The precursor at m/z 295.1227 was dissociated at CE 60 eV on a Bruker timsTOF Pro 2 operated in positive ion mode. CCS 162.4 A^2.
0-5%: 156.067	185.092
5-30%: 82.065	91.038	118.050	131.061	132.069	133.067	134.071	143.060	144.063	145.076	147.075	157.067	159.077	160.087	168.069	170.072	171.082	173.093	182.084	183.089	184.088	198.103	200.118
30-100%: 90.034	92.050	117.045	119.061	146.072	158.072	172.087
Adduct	[M+H]+
Neutral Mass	294.1150
Precursor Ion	C13H19N4O2S+
Fragments	172.087 C10H10N3+; 146.072 C8H8N3+; 119.061 C7H7N2+; 117.045 C7H5N2+; 90.034 C6H4N+
Formula	C13H18N4O2S
Rdbe	7
Groups	aniline nitrogen, nitrile, sulfonamide, pyridine, piperidine
Smiles	Cc1ccc(C#N)c(N2CCCC(NS(C)(=O)=O)C2)n1
Name	N-[1-(3-cyano-6-methylpyridin-2-yl)piperidin-3-yl]methanesulfonamide
